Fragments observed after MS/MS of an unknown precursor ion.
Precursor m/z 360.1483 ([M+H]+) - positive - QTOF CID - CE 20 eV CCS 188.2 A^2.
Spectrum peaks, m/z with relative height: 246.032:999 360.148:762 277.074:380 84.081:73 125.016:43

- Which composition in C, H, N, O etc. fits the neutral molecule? C19H22ClN3O2
- Annotation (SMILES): c1(C(=O)N(C)C2CCNCC2)ccc(=O)n(Cc2ccccc2Cl)c1
